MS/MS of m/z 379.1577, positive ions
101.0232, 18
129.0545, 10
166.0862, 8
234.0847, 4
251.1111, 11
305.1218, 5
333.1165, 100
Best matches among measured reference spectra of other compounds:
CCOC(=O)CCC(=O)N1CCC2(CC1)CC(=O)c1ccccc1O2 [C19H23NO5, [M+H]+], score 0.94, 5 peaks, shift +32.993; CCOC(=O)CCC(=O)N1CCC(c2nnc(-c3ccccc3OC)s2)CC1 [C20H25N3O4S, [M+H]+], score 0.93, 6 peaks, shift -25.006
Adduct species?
[M+H]+
Mass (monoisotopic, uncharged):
378.1515
Possible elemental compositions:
C16H22F4N4S (+0.8 ppm), C11H26ClF2N6O2P (-1.9 ppm), C15H21F3N4O4 (-2.8 ppm), C13H29ClF2N4S2 (+3.7 ppm), C13H29ClFN2O5P (+4.7 ppm); 55 CHNOPSFCl formulas within 5 ppm
MolecularFormula:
C15H21F3N4O4
Elemental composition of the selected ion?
C15H22F3N4O4+
Report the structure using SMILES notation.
CCOC(=O)CCC(=O)N1CCC(n2nc(C(F)(F)F)n(C)c2=O)CC1
Instrument:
Orbitrap ID-X
Collision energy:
30% (normalized)
